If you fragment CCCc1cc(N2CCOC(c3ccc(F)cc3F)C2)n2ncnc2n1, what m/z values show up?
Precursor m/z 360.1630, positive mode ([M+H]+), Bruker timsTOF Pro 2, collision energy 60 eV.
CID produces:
95.0367	786
109.0516	480
134.0617	410
137.0833	999
148.0750	712
161.0701	372
162.0879	392
175.0863	965
Collision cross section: 185.3
